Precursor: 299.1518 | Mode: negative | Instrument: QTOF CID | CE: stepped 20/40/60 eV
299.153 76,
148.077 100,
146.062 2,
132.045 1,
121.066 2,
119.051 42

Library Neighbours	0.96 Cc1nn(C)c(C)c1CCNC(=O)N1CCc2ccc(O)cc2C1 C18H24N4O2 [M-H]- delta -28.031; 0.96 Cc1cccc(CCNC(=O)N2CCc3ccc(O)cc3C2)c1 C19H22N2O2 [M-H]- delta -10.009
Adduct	[M-H]-
Candidate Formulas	C16H20N4O2 (+1.5 ppm), C10H25ClN4O4 (+8.8 ppm), C14H19F3N4 (+9.6 ppm); 26 CHNOPSFCl formulas within 10 ppm
Formula	C16H20N4O2
Precursor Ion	C16H19N4O2-
Fragments	148.077 C9H10NO-, 119.051 C8H7O-
Smiles	Cn1cc(CCNC(=O)N2CCc3ccc(O)cc3C2)cn1
